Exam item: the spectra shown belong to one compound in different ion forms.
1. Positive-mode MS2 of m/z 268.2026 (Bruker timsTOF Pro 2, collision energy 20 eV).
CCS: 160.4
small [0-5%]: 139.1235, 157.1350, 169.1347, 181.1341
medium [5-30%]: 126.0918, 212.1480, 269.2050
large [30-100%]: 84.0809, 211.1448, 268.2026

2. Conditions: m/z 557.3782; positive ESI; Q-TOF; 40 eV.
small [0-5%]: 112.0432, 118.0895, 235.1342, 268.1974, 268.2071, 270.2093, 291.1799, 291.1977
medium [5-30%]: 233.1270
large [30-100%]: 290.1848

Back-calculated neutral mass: 267.1953 from 268.2026 as [M+H]+; 267.1945 from 557.3782 as [2M+Na]+.
- Formula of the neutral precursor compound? C14H25N3O2
- MS2 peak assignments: from the [2M+Na]+ precursor, 290.1848 C14H25N3NaO2+, 233.1270 C11H18N2NaO2+
- Any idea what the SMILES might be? C1C(N(C)C(=O)C2CCN2CC)CCCN1C(C)=O
